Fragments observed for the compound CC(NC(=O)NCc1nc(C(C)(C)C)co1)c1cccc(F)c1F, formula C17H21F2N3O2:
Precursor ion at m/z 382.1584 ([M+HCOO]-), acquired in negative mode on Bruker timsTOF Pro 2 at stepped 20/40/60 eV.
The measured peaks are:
93.016[6]
113.020[10] [C6H3F2-]
124.075[14] [C7H10NO-]
162.034[3]
178.098[7] [C9H12N3O-]
179.082[3] [C9H11N2O2-]
188.064[3]
316.146[15] [C17H19FN3O2-]
336.153[100] [C17H20F2N3O2-]
338.138[4]
CCS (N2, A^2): 197.8
